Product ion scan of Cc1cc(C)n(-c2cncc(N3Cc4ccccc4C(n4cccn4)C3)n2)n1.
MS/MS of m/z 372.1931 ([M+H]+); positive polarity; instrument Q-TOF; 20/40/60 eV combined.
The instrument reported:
mz,intensity
95.0610,3
97.0767,2
105.0706,3
115.0549,9
116.0604,5
130.0658,8
142.0660,4
148.0847,3
154.0656,5
181.0768,6
207.0792,4
208.0875,10
302.1407,3
304.1566,100
372.1940,14
CCS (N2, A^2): 183.1
